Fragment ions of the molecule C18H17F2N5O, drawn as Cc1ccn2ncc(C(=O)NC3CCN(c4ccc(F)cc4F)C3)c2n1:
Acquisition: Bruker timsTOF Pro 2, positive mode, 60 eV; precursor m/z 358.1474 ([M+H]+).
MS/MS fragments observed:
78.035 3
105.045 14
132.057 19
140.032 3
142.047 3
160.051 100
Ion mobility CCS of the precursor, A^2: 183.1
